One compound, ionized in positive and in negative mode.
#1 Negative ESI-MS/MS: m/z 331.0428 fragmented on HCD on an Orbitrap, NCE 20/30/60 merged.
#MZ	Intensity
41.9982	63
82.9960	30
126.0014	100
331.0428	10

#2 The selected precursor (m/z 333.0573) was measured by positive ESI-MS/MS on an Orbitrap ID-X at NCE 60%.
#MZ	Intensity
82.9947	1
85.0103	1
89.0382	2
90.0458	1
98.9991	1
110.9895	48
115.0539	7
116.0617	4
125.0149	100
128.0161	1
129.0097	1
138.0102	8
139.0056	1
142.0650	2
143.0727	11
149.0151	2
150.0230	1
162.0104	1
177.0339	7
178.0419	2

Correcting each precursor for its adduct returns 332.0501 from 331.0428 as [M-H]-; 332.0500 from 333.0573 as [M+H]+.
Q: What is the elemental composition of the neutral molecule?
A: C15H13ClN4OS
Q: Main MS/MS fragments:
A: from the [M-H]- precursor, 126.0014 C5H4NOS-, 82.9960 C4H3S-, 41.9982 CNO-
Q: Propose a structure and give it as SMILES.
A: O=C(NCc1cn(Cc2ccccc2Cl)nn1)c1cccs1
